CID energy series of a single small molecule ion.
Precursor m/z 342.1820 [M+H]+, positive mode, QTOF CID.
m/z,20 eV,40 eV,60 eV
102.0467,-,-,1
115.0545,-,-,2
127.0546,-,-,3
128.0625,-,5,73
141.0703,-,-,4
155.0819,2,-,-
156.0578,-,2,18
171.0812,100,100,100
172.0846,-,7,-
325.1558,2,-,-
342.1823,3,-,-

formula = C19H23N3O3
smiles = COc1ccc2cc(CNC(=O)C3CCCN(C(N)=O)C3)ccc2c1
name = N3-[(6-methoxynaphthalen-2-yl)methyl]piperidine-1,3-dicarboxamide
